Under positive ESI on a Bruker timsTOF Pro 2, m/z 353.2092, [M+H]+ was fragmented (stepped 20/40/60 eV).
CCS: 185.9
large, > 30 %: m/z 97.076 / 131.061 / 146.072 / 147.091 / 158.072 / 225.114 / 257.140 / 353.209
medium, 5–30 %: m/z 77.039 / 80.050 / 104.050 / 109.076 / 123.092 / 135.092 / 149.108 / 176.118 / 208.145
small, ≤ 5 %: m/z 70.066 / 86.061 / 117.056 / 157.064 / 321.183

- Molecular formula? C19H24N6O
- Chemical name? 5-{[(2S,4R)-2-(4,5-dimethyl-1H-imidazol-2-yl)-4-methoxypyrrolidin-1-yl]methyl}-1-phenyl-1H-1,2,4-triazole
- Translate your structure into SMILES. COC1CC(c2nc(C)c(C)[nH]2)N(Cc2ncnn2-c2ccccc2)C1
